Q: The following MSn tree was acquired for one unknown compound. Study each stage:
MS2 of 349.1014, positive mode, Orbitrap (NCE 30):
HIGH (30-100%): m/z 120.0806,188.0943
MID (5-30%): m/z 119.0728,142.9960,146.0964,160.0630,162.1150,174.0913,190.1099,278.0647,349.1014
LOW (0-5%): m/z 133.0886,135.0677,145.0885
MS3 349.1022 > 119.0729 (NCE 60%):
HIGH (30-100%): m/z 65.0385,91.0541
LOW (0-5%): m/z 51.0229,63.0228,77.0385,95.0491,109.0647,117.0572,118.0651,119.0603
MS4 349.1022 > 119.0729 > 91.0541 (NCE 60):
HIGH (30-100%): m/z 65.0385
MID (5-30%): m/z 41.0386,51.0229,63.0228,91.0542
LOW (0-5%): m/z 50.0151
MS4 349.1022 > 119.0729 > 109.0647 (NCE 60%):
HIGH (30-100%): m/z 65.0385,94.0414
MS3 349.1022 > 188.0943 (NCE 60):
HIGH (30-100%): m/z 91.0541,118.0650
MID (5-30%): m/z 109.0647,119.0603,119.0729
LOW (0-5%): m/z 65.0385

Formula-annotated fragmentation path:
C17H18FN2O3S+ -(C9H9FNO3S)-> C8H9N+ -(CH2N)-> C7H7+
C17H18FN2O3S+ -(C6H6FO2S)-> C11H12N2O+
- Ionized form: [M+H]+
- What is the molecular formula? C17H17FN2O3S
- Record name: 3-FLUORO-N-[1-(4-METHYLPHENYL)-2-OXOPYRROLIDIN-3-YL]BENZENE-1-SULFONAMIDE
- Resolved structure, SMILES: Cc1ccc(N2CCC(NS(=O)(=O)c3cccc(F)c3)C2=O)cc1
